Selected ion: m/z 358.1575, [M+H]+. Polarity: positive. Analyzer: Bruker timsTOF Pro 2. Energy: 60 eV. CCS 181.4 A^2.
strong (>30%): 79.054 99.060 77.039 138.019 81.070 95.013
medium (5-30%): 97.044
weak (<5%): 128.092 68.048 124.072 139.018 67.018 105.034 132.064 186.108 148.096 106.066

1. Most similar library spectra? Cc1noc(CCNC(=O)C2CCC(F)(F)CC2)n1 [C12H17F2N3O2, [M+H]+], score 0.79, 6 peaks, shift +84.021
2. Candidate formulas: C16H21F2N3O4 (+0.6 ppm), C21H24ClNO2 (+1.9 ppm), C11H22ClF2N7O2 (+3.0 ppm), C14H23N5O4S (+8.8 ppm); 68 CHNOPSFCl formulas within 10 ppm
3. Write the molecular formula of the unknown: C16H21F2N3O4
4. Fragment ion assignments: 99.060 C6H8F+, 79.054 C6H7+, 77.039 C6H5+
5. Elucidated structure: NC(=O)c1ccc(C(=O)NCC2(O)CN(CC3CCC(F)(F)C3)C2)o1
6. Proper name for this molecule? N2-({1-[(3,3-difluorocyclopentyl)methyl]-3-hydroxyazetidin-3-yl}methyl)furan-2,5-dicarboxamide
